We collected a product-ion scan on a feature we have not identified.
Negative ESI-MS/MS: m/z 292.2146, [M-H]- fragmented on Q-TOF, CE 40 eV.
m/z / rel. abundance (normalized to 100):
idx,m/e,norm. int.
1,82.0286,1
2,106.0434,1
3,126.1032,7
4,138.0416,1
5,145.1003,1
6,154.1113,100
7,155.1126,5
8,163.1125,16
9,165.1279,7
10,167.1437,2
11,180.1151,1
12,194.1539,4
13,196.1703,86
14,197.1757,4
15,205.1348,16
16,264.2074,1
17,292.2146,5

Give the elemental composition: C15H27N5O. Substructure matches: amide; long alkyl chain. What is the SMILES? CC(C)N(CCc1nn[nH]n1)C(=O)C1CCCCCCC1.
